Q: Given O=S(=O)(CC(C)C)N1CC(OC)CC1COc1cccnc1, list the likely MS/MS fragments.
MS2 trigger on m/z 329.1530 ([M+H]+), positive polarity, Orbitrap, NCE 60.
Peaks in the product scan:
+++ over 30%: 82.0653 [C5H8N+]; 98.0603 [C5H8NO+]; 113.0839 [C6H11NO+]
++ 5 to 30%: 41.0387 [C3H5+]; 45.0336 [C2H5O+]; 55.0544 [C4H7+]; 57.0700 [C4H9+]; 68.0496 [C4H6N+]; 80.0496 [C5H6N+]; 83.0731 [C5H9N+]; 96.0447 [C5H6NO+]; 114.0917 [C6H12NO+]
